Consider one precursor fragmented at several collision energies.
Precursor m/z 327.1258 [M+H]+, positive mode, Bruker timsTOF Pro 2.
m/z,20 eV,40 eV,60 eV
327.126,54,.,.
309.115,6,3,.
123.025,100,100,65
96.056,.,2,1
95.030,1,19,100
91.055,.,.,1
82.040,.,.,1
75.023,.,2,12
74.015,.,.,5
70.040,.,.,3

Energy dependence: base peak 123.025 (C7H4FO+) at low CE -> 95.030 (C6H4F+) at high CE.
formula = C17H15FN4O2
name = 4-fluoro-N-{3-[2-(1H-1,2,4-triazol-1-yl)ethoxy]phenyl}benzamide
smiles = O=C(Nc1cccc(OCCn2cncn2)c1)c1ccc(F)cc1
